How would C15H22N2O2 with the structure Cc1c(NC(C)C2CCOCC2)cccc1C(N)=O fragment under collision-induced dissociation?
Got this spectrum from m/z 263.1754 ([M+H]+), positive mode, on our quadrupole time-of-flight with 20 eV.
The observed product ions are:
69.071; 4 "C5H9+"
71.050; 3 "C4H7O+"
83.086; 3 "C6H11+"
93.058; 2 "C6H7N+"
95.086; 32 "C7H11+"
108.081; 45 "C7H10N+"
113.097; 58 "C7H13O+"
134.061; 3 "C8H8NO+"
151.087; 100 "C8H11N2O+"
263.176; 9 "C15H23N2O2+"
CCS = 164.4
